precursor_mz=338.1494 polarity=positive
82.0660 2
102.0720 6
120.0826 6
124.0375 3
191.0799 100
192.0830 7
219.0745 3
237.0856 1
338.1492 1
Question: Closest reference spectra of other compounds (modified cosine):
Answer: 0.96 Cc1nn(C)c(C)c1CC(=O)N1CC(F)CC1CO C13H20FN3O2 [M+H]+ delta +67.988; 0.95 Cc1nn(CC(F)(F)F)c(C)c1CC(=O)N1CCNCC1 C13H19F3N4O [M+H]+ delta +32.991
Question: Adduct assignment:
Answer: [M+H]+
Question: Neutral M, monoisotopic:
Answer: 337.1413
Question: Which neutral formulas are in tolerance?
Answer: C14H19F4N3O2 (+2.3 ppm), C8H22ClF2N7O3 (-5.8 ppm), C7H16F5N9O (+6.9 ppm), C10H24N7O2PS (-8.5 ppm), C19H19F4N (-9.6 ppm); 50 CHNOPSFCl formulas within 10 ppm
Question: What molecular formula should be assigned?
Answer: C14H19F4N3O2
Question: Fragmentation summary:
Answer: 120.0826 C5H11FNO+, 102.0720 C5H9FN+
Question: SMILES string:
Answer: Cc1nn(CC(F)(F)F)c(C)c1CC(=O)N1CC(F)CC1CO
Question: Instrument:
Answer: Bruker timsTOF Pro 2
Question: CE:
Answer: 40 eV
Question: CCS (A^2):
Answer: 175.3
